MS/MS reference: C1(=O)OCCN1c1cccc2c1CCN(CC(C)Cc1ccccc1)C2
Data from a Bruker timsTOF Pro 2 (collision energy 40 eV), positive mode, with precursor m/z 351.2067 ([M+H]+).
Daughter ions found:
-----
    351.2075   46% [C22H27N2O2+]
    219.1134   55% [C12H15N2O2+]
    202.0867   100% [C12H12NO2+]
    190.0870   39% [C11H12NO2+]
    158.0969   42% [C11H12N+]
    146.0973   14% [C10H12N+]
    130.0659   24% [C9H8N+]
    91.0554   87% [C7H7+]
-----
